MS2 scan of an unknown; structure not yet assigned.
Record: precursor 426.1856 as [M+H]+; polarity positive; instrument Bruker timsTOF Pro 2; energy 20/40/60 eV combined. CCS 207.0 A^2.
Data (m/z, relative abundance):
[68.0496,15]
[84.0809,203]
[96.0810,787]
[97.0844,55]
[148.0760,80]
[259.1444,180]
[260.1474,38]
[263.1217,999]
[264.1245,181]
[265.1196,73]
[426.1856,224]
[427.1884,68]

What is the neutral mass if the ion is [M+H]+? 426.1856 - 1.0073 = 425.1783 Da.
Accurate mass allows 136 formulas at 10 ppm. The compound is C23H27N3O3S (+2.4 ppm, 12 rings plus double bonds).
Fragment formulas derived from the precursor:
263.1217 C14H19N2OS+, loss of C9H9NO2
259.1444 C15H19N2O2+, loss of C8H9NOS
148.0760 C9H10NO+, loss of C14H18N2O2S
96.0810 C6H10N+, loss of C17H18N2O3S
84.0809 C5H10N+, loss of C18H18N2O3S; tetrahydropyridinium (piperidine type)
Substructure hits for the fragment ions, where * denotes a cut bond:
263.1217 *C1CCCCN1CC(=O)Nc1cccc(SC)c1
259.1444 *CN1CCCCC1C(=O)Nc1ccc2c(c1)CCO2
96.0810 *CN1CCCCC1*
84.0809 *C1CCCCN1*
In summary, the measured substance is CSc1cccc(NC(=O)CN2CCCCC2C(=O)Nc2ccc3c(c2)CCO3)c1, of composition C23H27N3O3S.
